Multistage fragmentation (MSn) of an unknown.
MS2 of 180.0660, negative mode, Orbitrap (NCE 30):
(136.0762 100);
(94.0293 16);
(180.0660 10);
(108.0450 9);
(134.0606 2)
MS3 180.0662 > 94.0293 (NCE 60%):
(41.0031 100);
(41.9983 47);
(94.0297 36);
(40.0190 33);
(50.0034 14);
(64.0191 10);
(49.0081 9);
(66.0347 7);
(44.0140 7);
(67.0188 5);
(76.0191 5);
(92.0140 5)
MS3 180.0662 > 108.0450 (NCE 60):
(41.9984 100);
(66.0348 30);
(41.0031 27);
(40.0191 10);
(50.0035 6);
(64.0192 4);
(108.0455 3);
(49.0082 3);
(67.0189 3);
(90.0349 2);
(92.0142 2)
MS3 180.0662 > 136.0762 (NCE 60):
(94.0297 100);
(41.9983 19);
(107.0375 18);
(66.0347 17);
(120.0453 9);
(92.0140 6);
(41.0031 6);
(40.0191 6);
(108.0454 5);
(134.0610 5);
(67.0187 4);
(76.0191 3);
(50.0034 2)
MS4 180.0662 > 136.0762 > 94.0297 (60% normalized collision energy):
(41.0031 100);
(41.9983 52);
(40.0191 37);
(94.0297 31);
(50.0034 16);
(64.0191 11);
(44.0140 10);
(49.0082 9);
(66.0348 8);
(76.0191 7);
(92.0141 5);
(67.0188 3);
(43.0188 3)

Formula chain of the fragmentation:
C9H10NO3- -(C4H6O2)-> C5H4NO-
C9H10NO3- -(C3H4O2)-> C6H6NO-
C9H10NO3- -(CO2)-> C8H10NO- -(C3H6)-> C5H4NO-
ADDUCT: [M-H]-
FORMULA: C9H11NO3
SMILES: CC(C)c1ccc(C(=O)O)c(=O)[nH]1
